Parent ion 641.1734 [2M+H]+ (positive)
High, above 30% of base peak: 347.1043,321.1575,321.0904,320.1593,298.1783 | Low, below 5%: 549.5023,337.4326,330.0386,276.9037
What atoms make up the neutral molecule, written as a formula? C16H12N6S. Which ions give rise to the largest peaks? 321.0904 C16H13N6S+. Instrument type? Bruker timsTOF Pro 2. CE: 40 eV.
